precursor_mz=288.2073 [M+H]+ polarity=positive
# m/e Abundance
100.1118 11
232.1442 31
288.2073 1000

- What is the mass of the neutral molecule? 287.1998
- Candidate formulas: C17H25N3O (+0.9 ppm), C7H23F2N9O (+2.3 ppm), C14H26FN3O2 (-3.1 ppm), C15H30NO2P (-4.8 ppm)
- what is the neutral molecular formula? C17H25N3O
- Identify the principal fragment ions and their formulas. 232.1442 C13H18N3O+
- NEUTRAL_LOSSES: C4H8 (butene) to 232.1442
- Output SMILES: CC(C)CN1CCN(CCOc2cccc(C#N)c2)CC1
- Instrument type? Orbitrap ID-X
- Which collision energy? NCE 20%
